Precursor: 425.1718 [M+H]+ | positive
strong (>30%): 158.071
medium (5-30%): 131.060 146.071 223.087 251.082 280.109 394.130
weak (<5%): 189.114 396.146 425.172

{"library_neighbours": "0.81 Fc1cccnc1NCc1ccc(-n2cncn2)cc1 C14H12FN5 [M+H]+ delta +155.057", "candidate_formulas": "C24H20N6O2 (-0.6 ppm), C12H27ClF2N6O6 (-0.8 ppm), C29H22F2O (+1.5 ppm), C14H26F5N4O3P (-4.1 ppm); 95 CHNOPSFCl formulas within 5 ppm", "formula": "C24H20N6O2", "rdbe": "18", "smiles": "n1oc2nc(-c3ccc(C)cc3)cc(C(=O)NCc3nncn3-c3ccccc3)c2c1C", "instrument": "Orbitrap ID-X", "collision_energy": "30% (normalized)"}
